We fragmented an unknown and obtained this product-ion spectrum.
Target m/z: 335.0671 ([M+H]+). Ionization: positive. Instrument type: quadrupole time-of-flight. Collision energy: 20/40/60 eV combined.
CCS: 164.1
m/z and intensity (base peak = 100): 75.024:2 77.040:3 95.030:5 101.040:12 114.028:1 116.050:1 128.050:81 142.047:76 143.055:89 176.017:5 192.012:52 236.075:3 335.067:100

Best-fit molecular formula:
C16H12F2N2O2S
Best-matching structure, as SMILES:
CN(c1cc(F)ccc1F)S(=O)(=O)c1cccc2cccnc12
